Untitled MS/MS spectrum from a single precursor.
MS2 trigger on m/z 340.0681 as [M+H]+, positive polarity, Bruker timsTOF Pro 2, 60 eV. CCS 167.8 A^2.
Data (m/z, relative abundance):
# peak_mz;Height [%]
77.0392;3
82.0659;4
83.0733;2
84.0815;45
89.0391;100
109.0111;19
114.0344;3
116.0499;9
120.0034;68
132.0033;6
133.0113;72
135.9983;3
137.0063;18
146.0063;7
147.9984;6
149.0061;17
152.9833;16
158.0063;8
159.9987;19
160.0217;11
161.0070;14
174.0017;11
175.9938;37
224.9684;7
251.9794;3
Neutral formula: C15H17NO4S2
Assigned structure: COC(=O)c1sc2ccccc2c1S(=O)(=O)N1CCCCC1
